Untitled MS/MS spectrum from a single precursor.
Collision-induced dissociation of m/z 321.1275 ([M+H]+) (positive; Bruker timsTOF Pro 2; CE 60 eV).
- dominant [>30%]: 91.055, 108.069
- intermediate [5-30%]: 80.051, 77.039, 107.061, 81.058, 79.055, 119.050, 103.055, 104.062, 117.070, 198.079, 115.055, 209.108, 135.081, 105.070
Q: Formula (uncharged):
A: C16H20N2O3S
Q: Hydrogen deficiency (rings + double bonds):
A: 8
Q: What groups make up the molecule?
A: methoxy; aniline nitrogen; sulfonamide; benzene ring; pyridine
Q: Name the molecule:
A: 2-methoxy-N-(3-methylpyridin-2-yl)-5-(propan-2-yl)benzene-1-sulfonamide
Q: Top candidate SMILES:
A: COc1ccc(C(C)C)cc1S(=O)(=O)Nc1ncccc1C
